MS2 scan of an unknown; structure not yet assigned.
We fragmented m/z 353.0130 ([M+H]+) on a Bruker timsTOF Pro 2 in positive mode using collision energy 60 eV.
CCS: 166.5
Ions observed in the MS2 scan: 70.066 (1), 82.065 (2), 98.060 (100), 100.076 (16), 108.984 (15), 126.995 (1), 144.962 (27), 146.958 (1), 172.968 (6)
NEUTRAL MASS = 352.0051
PRECURSOR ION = C12H15Cl2N2O4S+
FRAGMENTS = 108.984 C6H2Cl+; 100.076 C5H10NO+; 98.060 C5H8NO+
FORMULA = C12H14Cl2N2O4S
RDBE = 6
GROUPS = amide, sulfonamide, benzene ring, morpholine, aryl chloride
SMILES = CC1OCCN(S(=O)(=O)c2cccc(Cl)c2Cl)C1C(N)=O
